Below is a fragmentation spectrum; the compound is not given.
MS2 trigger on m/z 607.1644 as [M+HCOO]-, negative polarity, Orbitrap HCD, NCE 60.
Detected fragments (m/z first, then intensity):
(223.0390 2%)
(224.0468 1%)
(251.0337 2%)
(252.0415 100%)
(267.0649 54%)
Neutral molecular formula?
C27H30O13
Proposed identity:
4'-Methoxy-7-[6-O-D-apio-beta-D-furanosyl-beta-D-glucopyranosyloxy]isoflavone
Assigned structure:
COc1ccc(-c2coc3cc(OC4OC(COC5OCC(O)(CO)C5O)C(O)C(O)C4O)ccc3c2=O)cc1
Organisms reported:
Glycosmis pentaphylla
